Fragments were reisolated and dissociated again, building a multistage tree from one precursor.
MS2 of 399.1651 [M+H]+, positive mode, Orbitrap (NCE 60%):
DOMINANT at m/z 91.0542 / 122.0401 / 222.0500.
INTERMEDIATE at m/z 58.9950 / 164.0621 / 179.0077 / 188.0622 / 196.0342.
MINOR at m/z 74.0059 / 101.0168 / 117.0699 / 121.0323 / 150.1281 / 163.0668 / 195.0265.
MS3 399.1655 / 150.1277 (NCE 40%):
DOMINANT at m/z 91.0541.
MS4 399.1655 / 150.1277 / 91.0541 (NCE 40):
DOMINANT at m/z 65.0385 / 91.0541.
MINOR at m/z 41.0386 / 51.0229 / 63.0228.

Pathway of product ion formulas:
C21H24FN4OS+, minus C11H8FN3OS gives C10H16N+, minus C3H9N gives C7H7+
Which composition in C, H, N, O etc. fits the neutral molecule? C21H23FN4OS
Structure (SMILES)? CC(CCc1ccccc1)NC(=O)C(C)Sc1n[nH]c(-c2ccccc2F)n1
